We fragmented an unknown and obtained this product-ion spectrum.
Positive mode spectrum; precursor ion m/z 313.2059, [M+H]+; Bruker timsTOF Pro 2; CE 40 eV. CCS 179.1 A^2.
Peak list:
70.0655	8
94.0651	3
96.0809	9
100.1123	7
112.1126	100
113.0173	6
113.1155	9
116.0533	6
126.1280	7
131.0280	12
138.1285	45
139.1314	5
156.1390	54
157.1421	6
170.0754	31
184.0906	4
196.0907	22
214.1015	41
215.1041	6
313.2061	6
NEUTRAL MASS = 312.1984
PRECURSOR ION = C15H29N4OS+
FRAGMENTS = 156.1390 C9H18NO+; 138.1285 C9H16N+; 112.1126 C7H14N+
FORMULA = C15H28N4OS
RDBE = 4
GROUPS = alcohol, tertiary amine, aniline nitrogen, piperidine
SMILES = CC1CCN(CC(O)CNc2nc(C(C)(C)C)ns2)CC1
